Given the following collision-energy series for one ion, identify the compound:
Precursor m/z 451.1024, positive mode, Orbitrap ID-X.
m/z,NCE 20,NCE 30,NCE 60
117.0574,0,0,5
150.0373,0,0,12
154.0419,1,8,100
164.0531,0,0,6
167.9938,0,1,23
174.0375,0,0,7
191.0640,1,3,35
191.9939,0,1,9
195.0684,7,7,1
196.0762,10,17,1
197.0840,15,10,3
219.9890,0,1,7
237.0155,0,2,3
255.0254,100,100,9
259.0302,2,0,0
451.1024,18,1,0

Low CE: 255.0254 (C10H11N2O2S2+) most intense. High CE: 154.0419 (C8H9ClN+) most intense.
ADDUCT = [M+H]+
FRAGMENTS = 255.0254 C10H11N2O2S2+; 197.0840 C10H14ClN2+; 191.0640 C10H11N2S+; 167.9938 C7H6NS2+; 154.0419 C8H9ClN+
FORMULA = C20H23ClN4O2S2
SMILES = c1(C)sc(C)c(-c2cc(C)[nH]n2)c1S(=O)(=O)N1CCN(c2cccc(Cl)c2)CC1
NAME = 1-(3-CHLOROPHENYL)-4-{[2,5-DIMETHYL-4-(3-METHYL-1H-PYRAZOL-5-YL)THIOPHEN-3-YL]SULFONYL}PIPERAZINE
